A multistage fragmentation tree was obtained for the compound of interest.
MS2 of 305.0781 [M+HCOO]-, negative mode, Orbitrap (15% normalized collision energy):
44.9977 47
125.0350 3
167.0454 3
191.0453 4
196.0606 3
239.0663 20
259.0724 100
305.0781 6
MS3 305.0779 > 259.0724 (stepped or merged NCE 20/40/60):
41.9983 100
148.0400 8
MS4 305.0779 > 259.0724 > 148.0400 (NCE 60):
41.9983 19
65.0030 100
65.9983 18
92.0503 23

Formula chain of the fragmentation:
C11H14FN2O7- -(CH2O2)-> C10H12FN2O5-
Neutral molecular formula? C10H13FN2O5. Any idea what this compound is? Clevudine. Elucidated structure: Cc1cn(C2OC(CO)C(O)C2F)c(=O)[nH]c1=O.
